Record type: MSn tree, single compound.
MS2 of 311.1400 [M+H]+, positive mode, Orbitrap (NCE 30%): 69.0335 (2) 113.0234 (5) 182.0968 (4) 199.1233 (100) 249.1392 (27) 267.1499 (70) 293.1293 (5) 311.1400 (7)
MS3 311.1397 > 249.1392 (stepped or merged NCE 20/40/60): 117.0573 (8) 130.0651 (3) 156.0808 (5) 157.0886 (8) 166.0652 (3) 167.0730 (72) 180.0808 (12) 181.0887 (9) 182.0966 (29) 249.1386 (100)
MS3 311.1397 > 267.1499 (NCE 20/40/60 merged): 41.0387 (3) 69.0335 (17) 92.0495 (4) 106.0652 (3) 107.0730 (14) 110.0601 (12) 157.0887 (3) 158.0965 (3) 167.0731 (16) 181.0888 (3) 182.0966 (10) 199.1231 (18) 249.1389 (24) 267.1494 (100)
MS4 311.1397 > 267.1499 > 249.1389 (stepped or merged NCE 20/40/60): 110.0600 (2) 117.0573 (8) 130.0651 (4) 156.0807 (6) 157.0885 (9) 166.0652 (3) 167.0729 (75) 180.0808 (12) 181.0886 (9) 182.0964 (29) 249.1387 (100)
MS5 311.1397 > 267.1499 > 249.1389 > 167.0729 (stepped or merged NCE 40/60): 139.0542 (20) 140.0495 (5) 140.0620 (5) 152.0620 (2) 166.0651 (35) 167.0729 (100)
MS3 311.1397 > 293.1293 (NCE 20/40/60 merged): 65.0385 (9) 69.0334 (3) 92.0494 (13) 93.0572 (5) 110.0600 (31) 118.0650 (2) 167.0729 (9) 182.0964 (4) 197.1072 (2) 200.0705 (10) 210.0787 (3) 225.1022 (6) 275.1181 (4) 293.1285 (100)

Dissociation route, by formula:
C18H19N2O3+ -(CH2O3)-> C17H17N2+
C18H19N2O3+ -(CO2)-> C17H19N2O+ -(H2O)-> C17H17N2+ -(C5H8N)-> C12H9N+
C18H19N2O3+ -(H2O)-> C18H17N2O2+
Formula	C18H18N2O3
Smiles	c1ccnc(Cc2ccc(C)c(NC(=O)C3(C(=O)O)CC3)c2)c1
